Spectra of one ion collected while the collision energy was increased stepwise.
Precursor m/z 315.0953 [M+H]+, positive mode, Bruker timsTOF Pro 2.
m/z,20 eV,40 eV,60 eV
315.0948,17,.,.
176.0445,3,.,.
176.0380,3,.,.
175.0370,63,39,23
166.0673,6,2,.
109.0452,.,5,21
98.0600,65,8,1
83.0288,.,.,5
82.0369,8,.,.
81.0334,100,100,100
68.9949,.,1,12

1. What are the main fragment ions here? 175.0370 C8H6F3O+, 98.0600 C5H8NO+, 81.0334 C5H5O+, 68.9949 CF3+
2. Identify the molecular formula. C14H13F3N2O3
3. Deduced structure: O=C(NCc1ccc(OC(F)(F)F)cc1)NCc1ccco1
